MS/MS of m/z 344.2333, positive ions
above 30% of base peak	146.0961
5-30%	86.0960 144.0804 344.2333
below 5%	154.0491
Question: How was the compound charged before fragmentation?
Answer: [M+H]+
Question: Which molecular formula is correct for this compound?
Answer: C20H29N3O2
Question: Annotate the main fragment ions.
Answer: 146.0961 C10H12N+; 144.0804 C10H10N+; 86.0960 C5H12N+
Question: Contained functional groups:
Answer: amide, tertiary amine, benzene ring, piperidine
Question: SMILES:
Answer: CC(C)C(=O)N1CCC(C(=O)NC2CN(C)Cc3ccccc32)CC1
Question: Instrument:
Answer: Orbitrap ID-X
Question: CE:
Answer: NCE 30%
